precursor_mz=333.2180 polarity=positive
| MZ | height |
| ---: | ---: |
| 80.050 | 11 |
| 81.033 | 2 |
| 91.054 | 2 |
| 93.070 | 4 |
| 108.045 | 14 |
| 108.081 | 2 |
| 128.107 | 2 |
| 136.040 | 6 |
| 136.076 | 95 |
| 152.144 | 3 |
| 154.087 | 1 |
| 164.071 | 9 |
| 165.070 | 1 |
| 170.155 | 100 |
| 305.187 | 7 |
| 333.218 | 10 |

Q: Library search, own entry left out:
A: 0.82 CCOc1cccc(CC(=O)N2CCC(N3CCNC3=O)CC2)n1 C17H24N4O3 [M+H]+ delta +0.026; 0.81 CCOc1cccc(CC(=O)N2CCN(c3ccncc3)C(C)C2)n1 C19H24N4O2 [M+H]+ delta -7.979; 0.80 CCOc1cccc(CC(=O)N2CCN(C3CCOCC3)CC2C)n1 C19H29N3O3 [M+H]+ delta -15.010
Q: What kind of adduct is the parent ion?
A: [M+H]+
Q: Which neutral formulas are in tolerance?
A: C19H28N2O3 (+2.2 ppm), C14H29ClN6O (+4.8 ppm), C14H28F4N2O2 (+6.1 ppm), C12H25FN8O2 (+6.8 ppm), C24H28O (-9.9 ppm); 19 CHNOPSFCl formulas within 10 ppm
Q: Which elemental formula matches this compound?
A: C19H28N2O3
Q: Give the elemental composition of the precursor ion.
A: C19H29N2O3+
Q: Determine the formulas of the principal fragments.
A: 170.155 C10H20NO+; 164.071 C9H10NO2+; 136.076 C8H10NO+; 108.045 C6H6NO+; 80.050 C5H6N+
Q: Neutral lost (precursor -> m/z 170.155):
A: C9H9NO2
Q: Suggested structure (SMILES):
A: CCOc1cccc(CC(=O)N2CCC(C3CCCCO3)CC2)n1
Q: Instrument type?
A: Bruker timsTOF Pro 2
Q: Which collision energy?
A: 40 eV
Q: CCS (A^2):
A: 188.3
